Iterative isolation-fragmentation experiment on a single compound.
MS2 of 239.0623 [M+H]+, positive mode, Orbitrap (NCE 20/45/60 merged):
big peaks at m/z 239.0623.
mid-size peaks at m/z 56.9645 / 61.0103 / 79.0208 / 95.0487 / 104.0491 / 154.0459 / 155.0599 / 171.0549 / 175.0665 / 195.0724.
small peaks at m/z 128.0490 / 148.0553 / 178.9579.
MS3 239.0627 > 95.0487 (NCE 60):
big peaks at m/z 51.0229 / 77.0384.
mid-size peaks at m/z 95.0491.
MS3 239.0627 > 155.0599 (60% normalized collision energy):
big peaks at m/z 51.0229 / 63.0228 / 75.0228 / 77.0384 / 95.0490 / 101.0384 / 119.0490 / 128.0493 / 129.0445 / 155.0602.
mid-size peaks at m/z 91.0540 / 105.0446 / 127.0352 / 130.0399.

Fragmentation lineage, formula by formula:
C11H9F2N2O2+ -(CH2F2O2)-> C10H7N2+
formula	C11H8F2N2O2
name	5-(difluoromethyl)-1-phenyl-1H-pyrazole-4-carboxylic acid
smiles	O=C(O)c1cnn(-c2ccccc2)c1C(F)F
